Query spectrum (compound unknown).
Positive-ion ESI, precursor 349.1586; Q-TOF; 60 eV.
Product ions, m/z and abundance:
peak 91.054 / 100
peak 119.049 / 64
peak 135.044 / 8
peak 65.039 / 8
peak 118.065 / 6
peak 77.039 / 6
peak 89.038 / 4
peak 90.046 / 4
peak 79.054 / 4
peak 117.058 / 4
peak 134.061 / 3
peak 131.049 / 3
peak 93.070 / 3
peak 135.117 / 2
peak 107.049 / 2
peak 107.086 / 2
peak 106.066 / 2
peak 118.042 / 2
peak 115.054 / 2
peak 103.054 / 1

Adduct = [M+H]+
Neutral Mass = 348.1508
Precursor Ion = C18H25N2O3S+
Fragments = 119.049 C8H7O+; 118.065 C8H8N+; 91.054 C7H7+
Diagnostic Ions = 91.054 = benzyl/tropylium; 77.039 = phenyl
Formula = C18H24N2O3S
Rdbe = 8
Groups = amide; sulfonamide; benzene ring
Smiles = CC1(C)C2CCC13CS(=O)(=O)N(Cc1cccc(C(N)=O)c1)C3C2
Name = 3-{[(1S,5R,7R)-10,10-dimethyl-3,3-dioxo-3lambda6-thia-4-azatricyclo[5.2.1.0,1,5]decan-4-yl]methyl}benzamide
